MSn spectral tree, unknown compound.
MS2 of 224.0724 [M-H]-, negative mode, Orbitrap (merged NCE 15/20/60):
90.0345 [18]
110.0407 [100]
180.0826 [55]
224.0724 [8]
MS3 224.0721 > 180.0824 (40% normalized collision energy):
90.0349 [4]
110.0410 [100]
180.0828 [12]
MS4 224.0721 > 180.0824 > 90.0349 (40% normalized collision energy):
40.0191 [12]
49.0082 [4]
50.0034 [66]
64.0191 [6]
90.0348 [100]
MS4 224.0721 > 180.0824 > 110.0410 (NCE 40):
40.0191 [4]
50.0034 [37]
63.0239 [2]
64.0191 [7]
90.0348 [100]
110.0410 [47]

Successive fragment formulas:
C11H11FNO3- -(CO2)-> C10H11FNO- -(C4H7FO)-> C6H4N-
C11H11FNO3- -(CO2)-> C10H11FNO- -(C4H6O)-> C6H5FN-
Formula: C11H12FNO3
Smiles: OC(=O)c1c(F)cccc1NC(=O)C(C)C
